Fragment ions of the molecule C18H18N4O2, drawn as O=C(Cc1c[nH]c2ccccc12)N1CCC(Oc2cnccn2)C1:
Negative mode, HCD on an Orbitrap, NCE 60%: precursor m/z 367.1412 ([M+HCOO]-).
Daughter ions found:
44.9976 [540] 95.0244 [999] 225.1023 [58][C14H13N2O-]
